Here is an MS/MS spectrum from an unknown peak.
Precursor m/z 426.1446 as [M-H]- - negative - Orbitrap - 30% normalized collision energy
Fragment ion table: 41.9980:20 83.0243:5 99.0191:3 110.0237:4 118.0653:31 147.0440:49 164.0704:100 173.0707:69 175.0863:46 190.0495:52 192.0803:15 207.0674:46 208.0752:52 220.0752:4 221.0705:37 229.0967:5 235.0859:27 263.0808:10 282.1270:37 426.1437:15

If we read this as [M-H]-, the neutral should be 426.1446 + 1.0073 = 427.1519 Da.
Entry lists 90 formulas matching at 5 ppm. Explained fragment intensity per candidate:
C18H18FN9O3 +0.5 ppm, 100%
C19H22N7O3P -0.7 ppm, 100%
C15H19F2N9O4 -2.2 ppm, 100%
C25H21N3O4 -3.1 ppm, 100%
Tied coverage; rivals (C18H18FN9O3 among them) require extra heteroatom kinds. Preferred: C25H21N3O4, -3.1 ppm, RDBE 17.
Here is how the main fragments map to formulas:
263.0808 C16H11N2O2-, loss of C9H9NO2
235.0859 C15H11N2O-, loss of C10H9NO3
221.0705 C14H9N2O-, loss of C11H11NO3
190.0495 C10H8NO3-, loss of C15H12N2O
164.0704 C9H10NO2-, loss of C16H10N2O2
118.0653 C8H8N-, loss of C17H12N2O4
41.9980 CNO-, loss of C24H20N2O3; cyanate
Which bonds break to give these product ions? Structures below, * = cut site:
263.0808 *C(=O)Cn1nc(-c2cccc3ccccc23)ccc1=O
235.0859 *Cn1nc(-c2cccc3ccccc23)ccc1=O
221.0705 *n1nc(-c2cccc3ccccc23)ccc1=O
190.0495 *C(=O)NC(Cc1ccccc1)C(=O)O
It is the C25H21N3O4 compound drawn as O=C(Cn1nc(-c2cccc3ccccc23)ccc1=O)NC(Cc1ccccc1)C(=O)O.
